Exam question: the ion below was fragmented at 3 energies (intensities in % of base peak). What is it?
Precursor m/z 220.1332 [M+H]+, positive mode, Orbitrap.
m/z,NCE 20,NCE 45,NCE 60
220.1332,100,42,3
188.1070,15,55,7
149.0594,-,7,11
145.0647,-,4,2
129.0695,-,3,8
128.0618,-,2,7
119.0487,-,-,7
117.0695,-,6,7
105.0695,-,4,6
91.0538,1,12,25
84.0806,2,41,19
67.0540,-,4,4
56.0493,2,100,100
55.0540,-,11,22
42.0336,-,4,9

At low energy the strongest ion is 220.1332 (C13H18NO2+), but at high energy 56.0493 (C3H6N+) outgrows it.
MS2 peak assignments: 188.1070 C12H14NO+; 149.0594 C9H9O2+; 91.0538 C7H7+; 84.0806 C5H10N+; 56.0493 C3H6N+; 55.0540 C4H7+
Chemical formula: C13H17NO2
What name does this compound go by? Methyl 3-(piperidin-4-yl)benzoate
What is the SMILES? COC(=O)c1cccc(C2CCNCC2)c1
